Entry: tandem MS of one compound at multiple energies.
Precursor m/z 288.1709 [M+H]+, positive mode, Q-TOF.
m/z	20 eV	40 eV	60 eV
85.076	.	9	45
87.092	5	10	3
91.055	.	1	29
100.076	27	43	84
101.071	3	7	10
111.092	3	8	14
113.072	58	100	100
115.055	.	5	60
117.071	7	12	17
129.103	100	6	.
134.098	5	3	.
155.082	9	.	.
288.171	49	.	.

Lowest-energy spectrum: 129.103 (C6H13N2O+) on top. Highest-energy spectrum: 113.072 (C5H9N2O+) on top.
Fragment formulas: 129.103 C6H13N2O+; 117.071 C9H9+; 115.055 C9H7+; 113.072 C5H9N2O+; 111.092 C6H11N2+; 100.076 C5H10NO+; 91.055 C7H7+; 85.076 C4H9N2+
What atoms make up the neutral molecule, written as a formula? C16H21N3O2
Proposed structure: CN1CCN(C(=O)NC2CC2c2ccccc2)CCC1=O
